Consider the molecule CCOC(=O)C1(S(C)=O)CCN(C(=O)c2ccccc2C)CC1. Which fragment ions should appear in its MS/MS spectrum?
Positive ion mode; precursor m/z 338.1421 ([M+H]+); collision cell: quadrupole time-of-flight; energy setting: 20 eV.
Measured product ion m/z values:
major (over 30%) at m/z 274.144.
moderate (5 to 30%) at m/z 203.129 / 202.123 / 156.102 / 119.050.
minor (up to 5%) at m/z 246.113 / 228.101.
